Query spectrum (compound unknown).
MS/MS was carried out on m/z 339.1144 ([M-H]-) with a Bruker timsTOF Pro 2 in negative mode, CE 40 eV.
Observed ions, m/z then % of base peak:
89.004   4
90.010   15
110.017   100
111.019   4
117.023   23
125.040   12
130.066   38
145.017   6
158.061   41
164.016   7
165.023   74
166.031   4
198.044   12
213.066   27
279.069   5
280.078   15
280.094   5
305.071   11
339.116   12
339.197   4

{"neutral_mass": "340.1223", "precursor_ion": "C19H16FN2O3-", "fragments": "280.078 C17H11FNO2-, 213.066 C12H9N2O2-, 198.044 C11H6N2O2-, 165.023 C8H4FNO2-, 158.061 C10H8NO-, 130.066 C9H8N-, 110.017 C6H3FO-, 90.010 C6H2O-", "formula": "C19H17FN2O3", "rdbe": "12", "groups": "amide; methoxy; benzene ring; pyridine; aryl fluoride", "name": "4-fluoro-3-methoxy-N-[(1-methyl-2-oxo-1,2-dihydroquinolin-3-yl)methyl]benzamide", "smiles": "COc1cc(C(=O)NCc2cc3ccccc3n(C)c2=O)ccc1F"}
